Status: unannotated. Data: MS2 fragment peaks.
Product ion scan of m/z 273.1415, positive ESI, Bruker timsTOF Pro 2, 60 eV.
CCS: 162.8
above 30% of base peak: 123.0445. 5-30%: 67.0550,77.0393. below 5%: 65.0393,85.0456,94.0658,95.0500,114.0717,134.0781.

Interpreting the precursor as [M+H]+ gives M = 273.1415 - 1.0073, i.e. 272.1342 Da.
Filtering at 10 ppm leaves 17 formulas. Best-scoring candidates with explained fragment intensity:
C14H22FO2P +0.3 ppm, 94%
C6H18F2N8S -0.4 ppm, 91%
C8H16N8O3 -1.1 ppm, 98%
C13H18F2N2O2 +2.2 ppm, 100%
C6H15F3N8O +7.8 ppm, 98%
Although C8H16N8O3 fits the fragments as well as C13H18F2N2O2 does, the formula is C13H18F2N2O2 (+2.2 ppm, RDBE 5).
Top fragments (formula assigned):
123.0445 C7H7O2+, loss of C6H12F2N2
67.0550 C5H7+, loss of C8H12F2N2O2
Observed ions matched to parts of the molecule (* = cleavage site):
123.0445 *C(=O)c1oc(C)cc1C
Annotation: Cc1cc(C)c(C(=O)NCC2CCNCC2(F)F)o1, C13H18F2N2O2
